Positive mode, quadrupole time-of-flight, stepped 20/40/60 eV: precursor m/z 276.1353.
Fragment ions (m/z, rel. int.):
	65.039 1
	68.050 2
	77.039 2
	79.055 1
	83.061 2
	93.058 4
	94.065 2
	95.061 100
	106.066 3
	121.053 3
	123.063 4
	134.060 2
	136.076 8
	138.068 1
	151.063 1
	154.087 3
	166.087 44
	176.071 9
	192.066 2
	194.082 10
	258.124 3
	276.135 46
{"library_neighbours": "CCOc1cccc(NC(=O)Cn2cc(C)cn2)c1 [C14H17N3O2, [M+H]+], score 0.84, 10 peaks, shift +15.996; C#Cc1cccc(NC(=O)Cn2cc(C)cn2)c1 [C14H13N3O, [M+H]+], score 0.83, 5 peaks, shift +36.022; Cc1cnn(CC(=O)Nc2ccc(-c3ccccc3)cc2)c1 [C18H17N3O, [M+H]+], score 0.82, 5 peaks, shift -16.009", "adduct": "[M+H]+", "candidate_formulas": "C9H20F3N3OS (+0.4 ppm), C14H17N3O3 (+3.8 ppm), C10H21F3NO2P (+6.6 ppm); 17 CHNOPSFCl formulas within 10 ppm", "formula": "C14H17N3O3", "diagnostic_ions": "77.039 = phenyl", "groups": "amide, methoxy, benzene ring, pyrazole", "name": "N-(3,5-dimethoxyphenyl)-2-(4-methyl-1H-pyrazol-1-yl)acetamide", "smiles": "COc1cc(NC(=O)Cn2cc(C)cn2)cc(OC)c1"}
